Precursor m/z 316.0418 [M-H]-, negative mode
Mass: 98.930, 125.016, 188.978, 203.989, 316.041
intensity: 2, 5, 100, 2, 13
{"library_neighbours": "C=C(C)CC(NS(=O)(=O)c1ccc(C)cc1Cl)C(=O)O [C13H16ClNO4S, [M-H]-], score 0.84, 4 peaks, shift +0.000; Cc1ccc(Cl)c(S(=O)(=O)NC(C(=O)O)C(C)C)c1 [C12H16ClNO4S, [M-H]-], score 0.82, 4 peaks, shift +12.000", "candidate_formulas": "C13H16ClNO4S (+0.7 ppm), C14H8F5NO2 (+4.9 ppm), C10H15Cl2F2N3O2 (-5.9 ppm); 72 CHNOPSFCl formulas within 10 ppm", "formula": "C13H16ClNO4S", "fragments": "188.978 C7H6ClO2S-, 125.016 C7H6Cl-", "smiles": "Cc1ccc(Cl)c(S(=O)(=O)N2CCCC2(C)C(=O)O)c1", "instrument": "Bruker timsTOF Pro 2", "collision_energy": "20 eV", "ccs": "164.8"}
